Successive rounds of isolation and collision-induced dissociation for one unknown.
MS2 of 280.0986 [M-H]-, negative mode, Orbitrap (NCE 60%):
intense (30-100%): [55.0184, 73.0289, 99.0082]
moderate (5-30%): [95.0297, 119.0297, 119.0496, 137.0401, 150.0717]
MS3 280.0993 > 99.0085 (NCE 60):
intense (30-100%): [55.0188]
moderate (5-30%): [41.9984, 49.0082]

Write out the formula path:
C14H15FNO4- -(C10H12FNO)-> C4H3O3-
FORMULA	C14H16FNO4
SMILES	O=C(O)CCC(=O)N1CCOC(c2ccc(F)cc2)C1
